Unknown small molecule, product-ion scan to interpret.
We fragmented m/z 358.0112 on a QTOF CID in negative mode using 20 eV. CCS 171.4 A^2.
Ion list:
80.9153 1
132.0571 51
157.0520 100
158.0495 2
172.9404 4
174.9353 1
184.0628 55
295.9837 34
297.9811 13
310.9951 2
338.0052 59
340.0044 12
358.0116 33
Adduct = [M-H]-
Formula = C15H11BrFN5
Smiles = NC1=Nc2nc3ccccc3n2C(c2ccc(Br)cc2F)N1
